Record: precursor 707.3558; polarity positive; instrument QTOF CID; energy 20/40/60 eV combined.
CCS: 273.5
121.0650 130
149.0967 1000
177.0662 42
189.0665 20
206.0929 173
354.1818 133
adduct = [2M+H]+
formula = C20H23N3O3
fragments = 354.1818 C20H24N3O3+; 206.0929 C10H12N3O2+; 177.0662 C9H9N2O2+; 149.0967 C10H13O+; 121.0650 C8H9O+
smiles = CCOc1ccc(C(C)NCc2nnc(-c3ccc(OC)cc3)o2)cc1
